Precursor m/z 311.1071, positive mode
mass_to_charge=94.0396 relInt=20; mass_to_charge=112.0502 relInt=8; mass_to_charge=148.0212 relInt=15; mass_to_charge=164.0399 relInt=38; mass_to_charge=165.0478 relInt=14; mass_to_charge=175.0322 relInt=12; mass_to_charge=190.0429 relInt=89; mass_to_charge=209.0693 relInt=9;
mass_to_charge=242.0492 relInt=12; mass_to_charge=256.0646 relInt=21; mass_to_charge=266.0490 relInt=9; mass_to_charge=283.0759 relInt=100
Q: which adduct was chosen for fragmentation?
[M+H]+
Monoisotopic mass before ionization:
310.1001
Provide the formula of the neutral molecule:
C15H14N6S
Best-matching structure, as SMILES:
CCn1cnc2c(Nc3ccc4sc(C)nc4c3)ncnc21
Known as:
9-ethyl-N-(2-methyl-1,3-benzothiazol-5-yl)-9H-purin-6-amine
Instrument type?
Orbitrap ID-X
Which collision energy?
NCE 60%
